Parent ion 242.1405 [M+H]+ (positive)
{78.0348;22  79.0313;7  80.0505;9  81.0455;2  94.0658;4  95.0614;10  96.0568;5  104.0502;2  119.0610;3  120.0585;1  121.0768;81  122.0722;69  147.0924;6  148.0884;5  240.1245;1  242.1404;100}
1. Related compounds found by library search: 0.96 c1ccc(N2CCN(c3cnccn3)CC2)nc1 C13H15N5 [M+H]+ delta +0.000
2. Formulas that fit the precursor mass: C13H15N5 (+2.0 ppm), C9H20FNO5 (+2.8 ppm), C12H20ClN3 (-5.6 ppm), C12H19NO4 (+7.5 ppm); 8 CHNOPSFCl formulas within 10 ppm
3. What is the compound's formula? C13H15N5
4. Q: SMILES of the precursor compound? c1ccc(N2CCN(c3ncccn3)CC2)nc1
5. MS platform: Bruker timsTOF Pro 2
6. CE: 20/40/60 eV combined
7. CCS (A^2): 155.1
